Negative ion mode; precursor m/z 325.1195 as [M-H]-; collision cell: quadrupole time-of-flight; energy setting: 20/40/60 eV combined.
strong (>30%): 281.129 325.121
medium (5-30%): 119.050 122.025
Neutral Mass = 326.1267
Candidate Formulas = C9H20FN6O4P (0.0 ppm), C18H18N2O4 (+0.4 ppm), C13H18F4N2O3 (+4.4 ppm); 58 CHNOPSFCl formulas within 10 ppm
Formula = C18H18N2O4
Fragments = 281.129 C17H17N2O2-; 122.025 C6H4NO2-; 119.050 C8H7O-
Smiles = CC1CN(C(=O)c2ccc(C(=O)O)nc2)C(c2ccccc2)CO1
